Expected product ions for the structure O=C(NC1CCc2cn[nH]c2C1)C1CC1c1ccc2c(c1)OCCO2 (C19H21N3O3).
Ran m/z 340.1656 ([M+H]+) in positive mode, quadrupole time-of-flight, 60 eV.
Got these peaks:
# HIGH, > 30 %
94.0656 [C6H8N+] 121.0764 [C7H9N2+]
# MID, 5–30 %
77.0390 [C6H5+] 80.0499 [C5H6N+] 81.0452 [C4H5N2+] 81.0575 [C5H7N+] 103.0546 [C8H7+] 104.0499 [C7H6N+] 131.0495 [C9H7O+]
# LOW, ≤ 5 %
91.0547 [C7H7+] 93.0576 [C6H7N+] 106.0531 [C6H6N2+] 119.0491 [C8H7O+] 175.0755 [C11H11O2+]
CCS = 194.0
